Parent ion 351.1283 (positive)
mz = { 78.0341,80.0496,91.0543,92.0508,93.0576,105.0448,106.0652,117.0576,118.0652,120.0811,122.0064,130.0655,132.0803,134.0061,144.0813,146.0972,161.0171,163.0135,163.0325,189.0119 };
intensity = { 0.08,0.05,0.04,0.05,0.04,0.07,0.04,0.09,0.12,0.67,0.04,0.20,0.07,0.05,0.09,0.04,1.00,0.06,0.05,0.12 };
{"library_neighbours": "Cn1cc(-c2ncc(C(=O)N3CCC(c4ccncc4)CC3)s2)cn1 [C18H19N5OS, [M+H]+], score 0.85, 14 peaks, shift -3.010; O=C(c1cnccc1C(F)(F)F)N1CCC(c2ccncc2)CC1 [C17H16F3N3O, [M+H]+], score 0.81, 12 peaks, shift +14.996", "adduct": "[M+H]+", "formula": "C19H18N4OS", "smiles": "O=C(c1cnc(-c2ccccn2)s1)N1CCC(c2ccncc2)CC1", "instrument": "Bruker timsTOF Pro 2", "collision_energy": "60 eV", "ccs": "184.8"}
